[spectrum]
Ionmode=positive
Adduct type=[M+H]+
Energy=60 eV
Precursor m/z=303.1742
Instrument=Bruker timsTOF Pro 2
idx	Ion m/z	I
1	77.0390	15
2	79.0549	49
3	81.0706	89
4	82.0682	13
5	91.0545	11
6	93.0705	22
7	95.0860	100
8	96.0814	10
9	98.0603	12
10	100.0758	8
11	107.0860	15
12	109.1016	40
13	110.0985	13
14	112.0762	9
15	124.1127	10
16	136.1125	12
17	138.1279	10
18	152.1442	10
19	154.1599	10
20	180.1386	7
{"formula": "C14H26N2O3S", "groups": "sulfone, urea, piperidine", "smiles": "CS(=O)(=O)CCNC(=O)N1CCC2(CCCCC2)CC1", "name": "N-(2-methanesulfonylethyl)-3-azaspiro[5.5]undecane-3-carboxamide"}
